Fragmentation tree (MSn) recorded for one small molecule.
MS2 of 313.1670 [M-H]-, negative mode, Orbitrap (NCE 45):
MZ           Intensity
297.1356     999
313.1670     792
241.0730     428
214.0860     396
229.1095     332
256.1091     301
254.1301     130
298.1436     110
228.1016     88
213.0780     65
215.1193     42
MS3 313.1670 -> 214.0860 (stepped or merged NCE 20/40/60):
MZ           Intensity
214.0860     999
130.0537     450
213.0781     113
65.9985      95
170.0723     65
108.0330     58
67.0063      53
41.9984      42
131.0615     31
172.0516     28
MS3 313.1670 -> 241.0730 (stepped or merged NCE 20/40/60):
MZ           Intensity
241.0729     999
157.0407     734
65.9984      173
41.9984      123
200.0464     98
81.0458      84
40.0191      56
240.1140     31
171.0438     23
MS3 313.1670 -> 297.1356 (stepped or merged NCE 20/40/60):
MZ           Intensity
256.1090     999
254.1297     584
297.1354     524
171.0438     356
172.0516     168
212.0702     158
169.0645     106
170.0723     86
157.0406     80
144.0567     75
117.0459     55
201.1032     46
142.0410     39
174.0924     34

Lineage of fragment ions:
C17H21N4O2- -(C6H11O)-> C11H10N4O-
C17H21N4O2- -(C5H12)-> C12H9N4O2-
C17H21N4O2- -(CH4)-> C16H17N4O2-
Q: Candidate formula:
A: C17H22N4O2
Q: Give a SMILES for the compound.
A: COc1cc(Nc2ccc(NC(=O)CC(C)C)cc2)nc(C)n1
